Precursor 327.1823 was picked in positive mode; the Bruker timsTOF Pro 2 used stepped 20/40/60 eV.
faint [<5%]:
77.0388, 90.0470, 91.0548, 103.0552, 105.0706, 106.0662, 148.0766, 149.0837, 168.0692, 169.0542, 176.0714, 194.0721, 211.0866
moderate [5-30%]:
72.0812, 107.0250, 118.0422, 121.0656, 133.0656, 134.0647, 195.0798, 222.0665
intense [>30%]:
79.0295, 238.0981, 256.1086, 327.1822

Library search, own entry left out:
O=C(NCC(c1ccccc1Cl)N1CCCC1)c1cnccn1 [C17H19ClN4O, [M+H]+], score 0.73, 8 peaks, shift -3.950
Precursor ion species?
[M+H]+
What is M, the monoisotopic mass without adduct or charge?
326.1743
Molecular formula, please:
C18H22N4O2
State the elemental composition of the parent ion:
C18H23N4O2+
Product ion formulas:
256.1086 C14H14N3O2+; 238.0981 C14H12N3O+; 133.0656 C9H9O+; 79.0295 C4H3N2+; 72.0812 C4H10N+
Which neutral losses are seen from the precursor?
C4H9N (pyrrolidine) to 256.1086
Functional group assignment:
amide; methoxy; tertiary amine; benzene ring; pyrrolidine
Structure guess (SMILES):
COc1cccc(C(CNC(=O)c2cnccn2)N2CCCC2)c1
